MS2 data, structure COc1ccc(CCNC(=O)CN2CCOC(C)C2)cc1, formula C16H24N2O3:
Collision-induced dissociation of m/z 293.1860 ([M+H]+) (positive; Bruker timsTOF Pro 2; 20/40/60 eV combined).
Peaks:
Intense (> 30 %): 114.0916 293.1866
Moderate (5–30 %): 84.0807 96.0806
Faint (≤ 5 %): 70.0650 99.0677 135.0808
CCS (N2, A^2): 166.6
